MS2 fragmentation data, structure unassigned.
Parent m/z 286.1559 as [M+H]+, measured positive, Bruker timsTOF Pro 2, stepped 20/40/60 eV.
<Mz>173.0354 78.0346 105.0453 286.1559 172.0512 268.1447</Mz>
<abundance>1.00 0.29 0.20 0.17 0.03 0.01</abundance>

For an [M+H]+ ion, the uncharged species has mass 286.1559 - 1.0073 = 285.1486 Da.
Accurate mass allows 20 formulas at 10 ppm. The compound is C16H19N3O2 (+3.1 ppm, 9 rings plus double bonds).
MS2 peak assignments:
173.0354 C9H5N2O2+, loss of C7H15N
172.0512 C9H6N3O+, loss of C7H14O
78.0346 C5H4N+, loss of C11H16N2O2
Best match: O=C(NCC1CCCCC1)c1cnc2ccccn2c1=O [C16H19N3O2]
